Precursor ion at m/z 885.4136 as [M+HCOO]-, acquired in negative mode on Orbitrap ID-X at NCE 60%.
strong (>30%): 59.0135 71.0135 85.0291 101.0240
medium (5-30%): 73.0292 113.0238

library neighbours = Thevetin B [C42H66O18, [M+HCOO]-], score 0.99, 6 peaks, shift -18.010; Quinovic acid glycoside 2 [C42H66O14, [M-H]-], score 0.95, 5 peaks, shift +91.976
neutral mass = 840.4144
formula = C42H64O17
precursor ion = C43H65O19-
np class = Terpenoids / Steroids
smiles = COC1CC(OC2CCC3(C)C(CCC45CCC(C6=CC(=O)OC6)C(C)(CCC43)C5=O)C2)OC(C)C1OC1OC(COC2OC(CO)C(O)C(O)C2O)C(O)C(O)C1O
reported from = Nerium oleander
